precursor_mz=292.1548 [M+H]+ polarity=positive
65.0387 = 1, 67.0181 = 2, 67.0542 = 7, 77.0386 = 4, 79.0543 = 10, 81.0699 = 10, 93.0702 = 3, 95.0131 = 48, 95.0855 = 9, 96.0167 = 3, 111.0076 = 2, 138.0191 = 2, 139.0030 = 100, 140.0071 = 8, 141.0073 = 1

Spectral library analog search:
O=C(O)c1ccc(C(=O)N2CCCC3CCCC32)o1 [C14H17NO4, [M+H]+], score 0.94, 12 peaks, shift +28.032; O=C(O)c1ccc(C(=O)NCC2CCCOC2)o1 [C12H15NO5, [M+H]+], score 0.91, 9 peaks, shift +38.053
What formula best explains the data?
C16H21NO4
Write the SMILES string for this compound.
C1(C2CCCN2C(=O)c2ccc(C(=O)O)o2)CCCCC1
Instrument:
Bruker timsTOF Pro 2
CE:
60 eV
CCS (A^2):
170.6
